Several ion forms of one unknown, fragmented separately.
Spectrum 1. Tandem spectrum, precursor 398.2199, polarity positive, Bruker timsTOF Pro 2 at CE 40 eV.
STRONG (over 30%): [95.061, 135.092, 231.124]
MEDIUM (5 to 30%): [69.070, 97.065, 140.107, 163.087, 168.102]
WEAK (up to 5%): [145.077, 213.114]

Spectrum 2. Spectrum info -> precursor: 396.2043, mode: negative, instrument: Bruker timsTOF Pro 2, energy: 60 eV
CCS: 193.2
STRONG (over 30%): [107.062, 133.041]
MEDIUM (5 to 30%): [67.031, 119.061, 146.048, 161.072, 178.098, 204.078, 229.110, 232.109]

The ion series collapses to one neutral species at 397.2126 from 398.2199 as [M+H]+, 397.2116 from 396.2043 as [M-H]-.
What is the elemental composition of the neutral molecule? C21H27N5O3
Label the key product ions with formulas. from the [M-H]- precursor, 204.078 C10H10N3O2-, 161.072 C9H9N2O-, 133.041 C7H5N2O-, 107.062 C6H7N2-, 67.031 C3H3N2-
Proposed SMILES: c1ccc(NC(=O)C(C)NC(=O)C2CCCC2)cc1NC(=O)C(C)n1cccn1
